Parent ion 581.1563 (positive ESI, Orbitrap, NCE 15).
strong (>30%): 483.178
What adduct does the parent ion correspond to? [M+H]+. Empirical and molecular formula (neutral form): C23H26FN6O9P. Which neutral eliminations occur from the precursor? H3O4P (phosphoric acid) to 483.178. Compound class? Aniline and substituted anilines. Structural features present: lactam; methoxy; aniline nitrogen; phosphate; benzene ring; pyridine; pyrimidine. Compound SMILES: COc1cc(Nc2ncc(F)c(Nc3ccc4c(n3)N(COP(=O)(O)O)C(=O)C(C)(C)O4)n2)cc(OC)c1OC. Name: Fostamatinib.
